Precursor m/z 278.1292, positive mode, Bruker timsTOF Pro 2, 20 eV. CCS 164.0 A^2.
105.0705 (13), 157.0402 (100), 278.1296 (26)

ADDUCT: [M+H]+
FORMULA: C17H15N3O
FRAGMENTS: 157.0402 C9H5N2O+, 105.0705 C8H9+
GROUPS: amide, benzene ring
SMILES: O=C(NCCc1ccccc1)c1ccc2nccnc2c1
